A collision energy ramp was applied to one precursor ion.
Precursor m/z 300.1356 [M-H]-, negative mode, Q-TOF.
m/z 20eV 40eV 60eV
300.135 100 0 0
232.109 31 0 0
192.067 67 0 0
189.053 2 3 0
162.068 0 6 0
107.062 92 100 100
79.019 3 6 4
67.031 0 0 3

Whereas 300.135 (C16H18N3O3-) is the most intense fragment under gentle conditions, 107.062 (C6H7N2-) prevails under harsh ones.
- Key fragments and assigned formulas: 232.109 C12H14N3O2-; 192.067 C10H10NO3-; 107.062 C6H7N2-
- Elemental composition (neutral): C16H19N3O3
- Enter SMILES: Cc1cc(NC(=O)C(NC(=O)c2ccco2)C(C)C)ccn1
- Which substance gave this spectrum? 2-[(furan-2-yl)formamido]-3-methyl-N-(2-methylpyridin-4-yl)butanamide
